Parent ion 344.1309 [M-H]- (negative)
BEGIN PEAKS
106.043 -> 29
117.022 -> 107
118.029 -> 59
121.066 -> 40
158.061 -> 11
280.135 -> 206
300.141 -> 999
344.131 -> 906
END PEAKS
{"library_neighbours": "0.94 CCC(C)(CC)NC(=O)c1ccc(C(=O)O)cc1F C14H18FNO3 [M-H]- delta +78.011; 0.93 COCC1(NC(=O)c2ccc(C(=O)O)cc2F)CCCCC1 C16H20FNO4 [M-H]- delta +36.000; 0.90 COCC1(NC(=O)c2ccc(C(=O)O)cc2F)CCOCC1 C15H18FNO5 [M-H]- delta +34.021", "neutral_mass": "345.1376", "candidate_formulas": "C19H20FNO4 (+1.6 ppm), C11H27N3O5S2 (-3.0 ppm), C9H22Cl2FN9 (+6.5 ppm); 61 CHNOPSFCl formulas within 10 ppm", "formula": "C19H20FNO4", "precursor_ion": "C19H19FNO4-", "smiles": "COc1ccccc1CC(C)(C)NC(=O)c1ccc(C(=O)O)cc1F", "name": "3-fluoro-4-{[1-(2-methoxyphenyl)-2-methylpropan-2-yl]carbamoyl}benzoic acid", "instrument": "Bruker timsTOF Pro 2", "collision_energy": "20 eV", "ccs": "189.6"}
